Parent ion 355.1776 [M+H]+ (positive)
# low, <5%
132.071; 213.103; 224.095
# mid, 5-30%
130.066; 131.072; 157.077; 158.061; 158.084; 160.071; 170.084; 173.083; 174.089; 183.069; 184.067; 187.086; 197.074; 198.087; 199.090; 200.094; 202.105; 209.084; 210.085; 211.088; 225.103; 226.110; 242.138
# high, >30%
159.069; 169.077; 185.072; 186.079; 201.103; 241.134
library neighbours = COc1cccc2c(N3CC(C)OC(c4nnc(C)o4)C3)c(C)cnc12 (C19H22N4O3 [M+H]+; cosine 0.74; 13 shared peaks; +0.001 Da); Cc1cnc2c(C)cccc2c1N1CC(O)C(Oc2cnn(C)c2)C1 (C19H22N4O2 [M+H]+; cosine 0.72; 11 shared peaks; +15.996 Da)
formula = C19H22N4O3
fragments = 241.134 C15H17N2O+; 225.103 C14H13N2O+; 201.103 C12H13N2O+; 186.079 C11H10N2O+; 185.072 C11H9N2O+; 170.084 C11H10N2+; 169.077 C11H9N2+; 158.084 C10H10N2+
smiles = COc1cccc2c(N3CC(O)C(Oc4cnn(C)c4)C3)c(C)cnc12
instrument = Bruker timsTOF Pro 2
collision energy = 60 eV
ccs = 186.3
